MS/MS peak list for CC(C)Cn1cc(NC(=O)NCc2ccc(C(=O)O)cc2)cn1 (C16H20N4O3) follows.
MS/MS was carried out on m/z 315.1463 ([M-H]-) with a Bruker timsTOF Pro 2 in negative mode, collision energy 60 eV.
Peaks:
strong (>30%): 136.0881 [C7H10N3-] 82.0419 [C3H4N3-]
medium (5-30%): 197.0580 134.0719 [C7H8N3-] 121.0359 121.0312 [C7H5O2-] 120.0576 [C6H6N3-] 109.0777 [C6H9N2-] 108.0195 [C4H2N3O-] 102.0334 94.0408 [C4H4N3-] 81.0330 77.0393 [C6H5-]
Ion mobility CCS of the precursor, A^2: 172.9
